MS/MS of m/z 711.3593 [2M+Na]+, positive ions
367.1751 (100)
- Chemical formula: C18H24N4O3
- What's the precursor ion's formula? C36H48N8NaO6+
- Peak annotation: 367.1751 C18H24N4NaO3+
- Rings/DBs: 9
- Instrument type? Bruker timsTOF Pro 2
- Energy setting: 20 eV
- Collision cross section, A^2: 266.2
